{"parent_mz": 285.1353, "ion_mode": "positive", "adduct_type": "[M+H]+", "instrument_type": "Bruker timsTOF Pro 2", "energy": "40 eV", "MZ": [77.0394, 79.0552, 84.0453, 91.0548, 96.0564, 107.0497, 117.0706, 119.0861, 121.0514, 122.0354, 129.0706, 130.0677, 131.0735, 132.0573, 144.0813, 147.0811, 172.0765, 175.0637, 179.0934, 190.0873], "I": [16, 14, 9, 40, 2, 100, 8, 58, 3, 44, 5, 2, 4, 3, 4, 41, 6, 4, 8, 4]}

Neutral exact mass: 284.1273
Predicted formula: C15H16N4O2
Known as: 3-methyl-N-(pyridazin-3-yl)-2,3,4,5-tetrahydro-1,4-benzoxazepine-4-carboxamide
Annotation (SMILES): C1Oc2ccccc2CN(C(=O)Nc2cccnn2)C1C
